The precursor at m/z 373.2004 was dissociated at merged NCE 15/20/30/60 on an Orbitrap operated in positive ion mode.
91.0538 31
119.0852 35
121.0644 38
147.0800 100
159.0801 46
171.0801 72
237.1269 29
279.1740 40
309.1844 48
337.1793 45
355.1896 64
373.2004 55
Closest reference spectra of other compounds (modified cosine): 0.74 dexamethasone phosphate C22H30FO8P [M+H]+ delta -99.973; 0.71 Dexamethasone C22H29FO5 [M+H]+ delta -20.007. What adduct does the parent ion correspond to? [M+H]+. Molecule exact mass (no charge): 372.1937. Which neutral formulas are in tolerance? C14H32N2O7S (+0.3 ppm), C15H31ClF2N4S (+1.4 ppm), C22H28O5 (-1.5 ppm), C15H33O8P (+4.9 ppm); 31 CHNOPSFCl formulas within 5 ppm. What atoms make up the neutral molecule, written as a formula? C22H28O5. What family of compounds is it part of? Lipids and lipid-like molecules > Steroids and steroid derivatives > Hydroxysteroids. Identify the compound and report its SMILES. C1(C)CC2C3CCC4=CC(=O)C=CC4(C)C3C(=O)CC2(C)C1(O)C(=O)CO. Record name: meprednisone.
